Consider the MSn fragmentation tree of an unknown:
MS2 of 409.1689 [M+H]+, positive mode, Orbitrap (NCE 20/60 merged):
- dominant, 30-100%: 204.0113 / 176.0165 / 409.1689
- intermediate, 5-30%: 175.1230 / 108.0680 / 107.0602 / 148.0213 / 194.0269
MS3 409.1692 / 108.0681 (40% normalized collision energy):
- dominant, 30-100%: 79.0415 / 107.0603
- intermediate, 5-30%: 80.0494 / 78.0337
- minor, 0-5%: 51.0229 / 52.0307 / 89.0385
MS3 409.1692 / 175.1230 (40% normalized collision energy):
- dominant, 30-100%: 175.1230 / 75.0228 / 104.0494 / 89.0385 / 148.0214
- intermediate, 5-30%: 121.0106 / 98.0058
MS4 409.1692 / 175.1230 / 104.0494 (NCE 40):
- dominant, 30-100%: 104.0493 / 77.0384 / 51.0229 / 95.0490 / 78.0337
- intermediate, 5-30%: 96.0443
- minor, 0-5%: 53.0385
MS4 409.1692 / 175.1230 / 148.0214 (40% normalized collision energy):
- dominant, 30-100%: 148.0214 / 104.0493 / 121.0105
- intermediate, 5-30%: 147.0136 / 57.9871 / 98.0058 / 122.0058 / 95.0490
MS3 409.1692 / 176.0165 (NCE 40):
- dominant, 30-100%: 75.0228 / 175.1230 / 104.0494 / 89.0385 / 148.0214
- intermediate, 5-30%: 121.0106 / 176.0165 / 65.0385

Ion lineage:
C22H25N4O2S+, minus C16H17N2O2S gives C6H8N2+
C22H25N4O2S+, minus C11H10N2O2S gives C11H15N2+, minus C4H9N gives C7H6N+
C22H25N4O2S+, minus C13H19N3O gives C9H6NOS+
FORMULA	C22H24N4O2S
SMILES	CN(CC1CCN(c2ccncc2)CC1)C(=O)c1cccc(Oc2nccs2)c1
NAME	N-methyl-N-{[1-(pyridin-4-yl)piperidin-4-yl]methyl}-3-(1,3-thiazol-2-yloxy)benzamide
